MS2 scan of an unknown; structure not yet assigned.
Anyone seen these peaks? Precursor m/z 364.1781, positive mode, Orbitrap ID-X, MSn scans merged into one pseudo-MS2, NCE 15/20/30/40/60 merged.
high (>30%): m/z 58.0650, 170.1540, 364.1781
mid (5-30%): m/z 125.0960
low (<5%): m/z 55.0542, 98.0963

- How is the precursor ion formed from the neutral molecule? [M+H]+
- Empirical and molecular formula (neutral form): C19H26ClN3O2
- Give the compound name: (1-{2-[3-(3-chlorophenyl)-1,2,4-oxadiazol-5-yl]ethyl}-3-(propan-2-yl)piperidin-3-yl)methanol
- Structure, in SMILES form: c1c(Cl)cccc1-c1noc(CCN2CCCC(CO)(C(C)C)C2)n1
